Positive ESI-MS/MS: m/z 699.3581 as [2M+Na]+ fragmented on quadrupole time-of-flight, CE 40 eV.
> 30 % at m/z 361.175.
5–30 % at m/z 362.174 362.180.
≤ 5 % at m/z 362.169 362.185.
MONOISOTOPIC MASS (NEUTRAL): 338.1855. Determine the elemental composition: C18H22N6O. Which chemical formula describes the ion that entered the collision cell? C36H44N12NaO2+. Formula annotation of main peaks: 361.175 C18H22N6NaO+.
